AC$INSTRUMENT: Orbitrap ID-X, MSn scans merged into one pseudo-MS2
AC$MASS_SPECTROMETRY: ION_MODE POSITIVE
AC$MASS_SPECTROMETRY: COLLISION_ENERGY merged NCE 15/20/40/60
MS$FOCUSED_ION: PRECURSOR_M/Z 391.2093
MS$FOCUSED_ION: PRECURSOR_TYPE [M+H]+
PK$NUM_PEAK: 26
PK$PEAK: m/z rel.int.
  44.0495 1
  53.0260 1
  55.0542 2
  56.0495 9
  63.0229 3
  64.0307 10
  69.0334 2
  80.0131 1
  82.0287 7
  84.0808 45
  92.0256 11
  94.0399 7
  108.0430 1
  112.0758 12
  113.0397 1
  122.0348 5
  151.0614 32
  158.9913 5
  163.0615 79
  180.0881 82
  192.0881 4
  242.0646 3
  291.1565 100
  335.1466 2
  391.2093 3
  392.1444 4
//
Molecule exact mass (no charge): 390.2016. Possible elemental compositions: C18H26N6O4 (+1.2 ppm), C15H30ClF3N4O2 (+2.8 ppm), C21H25F3N4 (-2.8 ppm), C20H33Cl2FN2 (+3.9 ppm); 37 CHNOPSFCl formulas within 5 ppm. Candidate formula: C18H26N6O4. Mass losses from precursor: C5H8O2 (a Boc group, as isobutene + CO2) to 291.1565. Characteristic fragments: 84.0808 = tetrahydropyridinium (piperidine type). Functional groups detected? amide, methoxy, carbamate, piperidine. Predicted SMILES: COc1ccc2nnc(CNC(=O)C3CCCN(C(=O)OC(C)(C)C)C3)n2n1.
